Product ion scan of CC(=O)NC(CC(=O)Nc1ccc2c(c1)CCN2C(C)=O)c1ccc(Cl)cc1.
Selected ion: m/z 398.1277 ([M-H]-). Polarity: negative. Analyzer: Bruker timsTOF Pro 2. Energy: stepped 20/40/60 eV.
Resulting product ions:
BIG PEAKS (> 30 %): [175.0877	398.1276]
MID-SIZE PEAKS (5–30 %): [339.0901	356.1170]
SMALL PEAKS (≤ 5 %): [132.0681]
CCS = 204.9
